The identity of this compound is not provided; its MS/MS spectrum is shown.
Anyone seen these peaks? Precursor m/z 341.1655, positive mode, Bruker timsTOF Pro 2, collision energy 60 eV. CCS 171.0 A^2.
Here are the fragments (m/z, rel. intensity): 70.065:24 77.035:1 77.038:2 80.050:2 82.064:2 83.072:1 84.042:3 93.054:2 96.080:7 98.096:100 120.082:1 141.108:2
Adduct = [M+H]+
Formula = C15H24N4O3S
Smiles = O=S(N)(=O)c1ccc(CCNC(=O)NC2CCCN(C)C2)cc1
